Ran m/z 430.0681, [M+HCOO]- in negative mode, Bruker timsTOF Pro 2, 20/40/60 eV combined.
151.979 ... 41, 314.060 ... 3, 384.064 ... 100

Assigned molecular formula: C16H14F3N3O3S
SMILES: CC(NC(=O)c1csc(C(F)(F)F)n1)c1cccc(N2CCOC2=O)c1
